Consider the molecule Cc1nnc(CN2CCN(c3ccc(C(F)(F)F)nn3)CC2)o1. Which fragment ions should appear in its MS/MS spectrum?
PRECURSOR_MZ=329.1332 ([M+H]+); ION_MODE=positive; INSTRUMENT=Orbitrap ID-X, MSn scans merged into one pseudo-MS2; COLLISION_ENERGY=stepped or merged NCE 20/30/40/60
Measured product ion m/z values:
53.0385 29
56.0494 78
68.9945 174
75.0040 43
79.0290 24
82.0649 75
89.0196 32
113.0396 28
116.0305 135
123.0352 49
132.0555 38
142.0462 38
144.0366 68
163.0476 34
164.0429 97
188.0429 52
190.0585 999
216.0743 877
245.1009 824
329.1330 145
